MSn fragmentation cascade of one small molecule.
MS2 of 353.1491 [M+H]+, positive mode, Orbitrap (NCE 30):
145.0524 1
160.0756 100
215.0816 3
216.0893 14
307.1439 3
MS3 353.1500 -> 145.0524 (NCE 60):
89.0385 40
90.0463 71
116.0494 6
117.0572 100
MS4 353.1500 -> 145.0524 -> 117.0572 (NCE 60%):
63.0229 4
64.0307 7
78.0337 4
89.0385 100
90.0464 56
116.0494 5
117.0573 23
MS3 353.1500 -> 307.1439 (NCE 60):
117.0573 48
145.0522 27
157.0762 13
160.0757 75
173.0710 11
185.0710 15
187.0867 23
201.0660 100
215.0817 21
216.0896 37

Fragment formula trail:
C20H21N2O4+ -(C11H14NO3)-> C9H7NO+ -(CO)-> C8H7N+
C20H21N2O4+ -(CH2O2)-> C19H19N2O2+
So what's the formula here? C20H20N2O4. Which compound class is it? Carboxylic acids and derivatives / Amino acids, peptides, and analogues. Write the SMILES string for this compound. COc1ccc2c(ccn2CC(=O)NC(Cc2ccccc2)C(=O)O)c1.
